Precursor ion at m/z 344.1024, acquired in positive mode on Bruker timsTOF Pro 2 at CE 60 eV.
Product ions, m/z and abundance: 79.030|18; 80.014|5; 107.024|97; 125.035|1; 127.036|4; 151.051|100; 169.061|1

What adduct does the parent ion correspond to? [M+H]+. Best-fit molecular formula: C15H13F4N3O2. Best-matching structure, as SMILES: O=C(NC(c1cc(F)ccc1F)C(F)F)c1cn2c(n1)COCC2.
